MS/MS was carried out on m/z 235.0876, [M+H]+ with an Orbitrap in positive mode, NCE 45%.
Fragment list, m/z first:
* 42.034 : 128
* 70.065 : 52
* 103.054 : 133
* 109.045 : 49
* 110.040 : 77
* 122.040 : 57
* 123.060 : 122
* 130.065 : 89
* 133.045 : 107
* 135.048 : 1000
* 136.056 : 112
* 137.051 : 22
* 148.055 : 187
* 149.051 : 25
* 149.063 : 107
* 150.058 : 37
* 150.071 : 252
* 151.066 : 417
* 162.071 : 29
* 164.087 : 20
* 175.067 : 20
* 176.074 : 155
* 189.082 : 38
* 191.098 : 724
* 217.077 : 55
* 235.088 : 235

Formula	C12H11FN2O2
Name	1-(4-fluorophenyl)-3,5-dimethyl-1H-pyrazole-4-carboxylic acid
Smiles	Cc1nn(-c2ccc(F)cc2)c(C)c1C(=O)O
